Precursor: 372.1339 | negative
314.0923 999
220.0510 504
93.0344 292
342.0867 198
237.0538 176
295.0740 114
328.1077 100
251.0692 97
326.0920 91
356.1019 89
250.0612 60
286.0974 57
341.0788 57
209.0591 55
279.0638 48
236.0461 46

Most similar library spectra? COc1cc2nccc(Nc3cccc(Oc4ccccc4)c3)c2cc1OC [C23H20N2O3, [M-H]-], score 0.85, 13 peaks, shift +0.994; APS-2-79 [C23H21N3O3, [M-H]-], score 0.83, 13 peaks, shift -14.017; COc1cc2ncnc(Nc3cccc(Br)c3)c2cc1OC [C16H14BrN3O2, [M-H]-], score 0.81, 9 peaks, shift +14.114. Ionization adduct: [M-H]-. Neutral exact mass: 373.1426. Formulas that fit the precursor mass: C12H17F2N9O3 (-2.9 ppm), C18H15N9O (+3.3 ppm), C10H16F5N9O (+3.7 ppm), C22H19N3O3 (-3.9 ppm); 45 CHNOPSFCl formulas within 5 ppm. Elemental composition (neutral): C22H19N3O3. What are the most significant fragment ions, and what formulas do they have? 356.1019 C21H14N3O3-, 342.0867 C20H12N3O3-, 341.0788 C20H11N3O3-, 328.1077 C20H14N3O2-, 326.0920 C20H12N3O2-, 314.0923 C19H12N3O2-, 250.0612 C14H8N3O2-, 93.0344 C6H5O-. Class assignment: Benzenoids > Benzene and substituted derivatives > Diphenylethers. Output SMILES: COc1cc2ncnc(Nc3ccc(Oc4ccccc4)cc3)c2cc1OC. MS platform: Orbitrap ID-X. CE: 60% (normalized).
